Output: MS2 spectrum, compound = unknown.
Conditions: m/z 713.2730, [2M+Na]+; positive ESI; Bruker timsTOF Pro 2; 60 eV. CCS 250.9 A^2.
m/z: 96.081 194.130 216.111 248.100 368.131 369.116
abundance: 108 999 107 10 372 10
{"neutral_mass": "345.1413", "precursor_ion": "C28H36F6N10NaO4+", "fragments": "216.111 C10H15N3NaO+; 96.081 C6H10N+", "formula": "C14H18F3N5O2", "rdbe": "7", "groups": "tertiary amine; piperidine; trifluoromethyl", "smiles": "CCc1nnc(CN2CCCCC2c2nnc(CC(F)(F)F)o2)o1"}
